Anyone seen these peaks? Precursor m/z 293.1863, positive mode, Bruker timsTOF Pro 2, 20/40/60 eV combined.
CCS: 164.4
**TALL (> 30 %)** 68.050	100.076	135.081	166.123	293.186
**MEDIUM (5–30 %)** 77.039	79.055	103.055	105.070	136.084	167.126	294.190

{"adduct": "[M+H]+", "formula": "C16H24N2O3", "fragments": "166.123 C10H16NO+, 135.081 C9H11O+, 105.070 C8H9+, 100.076 C5H10NO+, 68.050 C4H6N+", "smiles": "COc1ccccc1CCN(C)C(=O)C1CC(OC)CN1"}
